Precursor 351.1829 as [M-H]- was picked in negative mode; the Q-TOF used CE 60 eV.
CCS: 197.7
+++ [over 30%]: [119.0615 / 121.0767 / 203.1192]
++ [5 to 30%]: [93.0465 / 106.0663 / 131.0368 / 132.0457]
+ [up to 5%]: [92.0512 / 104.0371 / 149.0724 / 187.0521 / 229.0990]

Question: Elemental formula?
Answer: C20H24N4O2
Question: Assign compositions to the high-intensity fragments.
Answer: 203.1192 C12H15N2O-; 187.0521 C10H7N2O2-; 132.0457 C8H6NO-; 121.0767 C7H9N2-; 119.0615 C7H7N2-; 106.0663 C7H8N-; 93.0465 C5H5N2-
Question: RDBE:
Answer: 11
Question: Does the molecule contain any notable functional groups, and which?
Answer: amide, benzene ring, pyrazole
Question: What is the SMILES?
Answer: Cc1ccc(C(=O)NCC2CC2)cc1NC(=O)c1cnn2c1CCCC2
